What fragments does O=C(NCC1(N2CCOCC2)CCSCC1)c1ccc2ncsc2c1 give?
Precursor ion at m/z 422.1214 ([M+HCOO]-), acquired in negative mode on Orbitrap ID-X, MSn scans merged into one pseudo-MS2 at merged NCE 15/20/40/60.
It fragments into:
41.998[10] CNO-,
44.998[27],
79.957[10] O3S-,
96.960[18] HO4S-,
134.007[16] C7H4NS-,
177.013[35] C8H5N2OS-,
342.128[3] C18H20N3O2S-,
376.116[100] C18H22N3O2S2-
